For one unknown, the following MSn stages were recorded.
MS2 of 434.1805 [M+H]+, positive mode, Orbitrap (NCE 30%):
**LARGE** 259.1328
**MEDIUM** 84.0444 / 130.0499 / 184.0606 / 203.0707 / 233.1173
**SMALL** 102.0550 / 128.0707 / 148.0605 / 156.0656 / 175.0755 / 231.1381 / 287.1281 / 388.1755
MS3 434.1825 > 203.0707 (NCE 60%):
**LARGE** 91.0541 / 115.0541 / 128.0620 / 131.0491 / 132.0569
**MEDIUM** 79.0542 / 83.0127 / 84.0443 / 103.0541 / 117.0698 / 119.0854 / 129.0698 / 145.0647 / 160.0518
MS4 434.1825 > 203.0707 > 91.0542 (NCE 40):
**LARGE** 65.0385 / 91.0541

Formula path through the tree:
C22H28NO8+ -(C10H17NO5)-> C12H11O3+
- Deduce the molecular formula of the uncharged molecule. C22H27NO8
- Into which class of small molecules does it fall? Organic acids and derivatives / Carboxylic acids and derivatives
- Predicted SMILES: c12ccc(OC(C)C(=O)NC(CCC(=O)O)C(=O)O)c(C)c1oc(=O)cc2CCCC
- What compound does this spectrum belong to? EiM07-16994
